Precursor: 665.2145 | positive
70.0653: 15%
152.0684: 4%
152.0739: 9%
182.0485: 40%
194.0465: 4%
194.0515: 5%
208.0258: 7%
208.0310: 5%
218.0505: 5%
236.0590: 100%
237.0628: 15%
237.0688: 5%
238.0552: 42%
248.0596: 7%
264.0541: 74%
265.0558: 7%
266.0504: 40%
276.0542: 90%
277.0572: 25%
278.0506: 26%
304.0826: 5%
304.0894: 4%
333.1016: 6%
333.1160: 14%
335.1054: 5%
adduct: [2M+H]+
formula: C16H17ClN4O2
fragments: 276.0542 C13H11ClN3O2+; 264.0541 C12H11ClN3O2+; 236.0590 C11H11ClN3O+; 182.0485 C8H9ClN3+; 70.0653 C4H8N+
groups: amide, lactam, benzene ring, imidazole, aryl chloride
smiles: Cn1c(NC(=O)C2CC(=O)N(C3CC3)C2)nc2cc(Cl)ccc21
instrument: Bruker timsTOF Pro 2
collision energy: 60 eV
ccs: 258.1
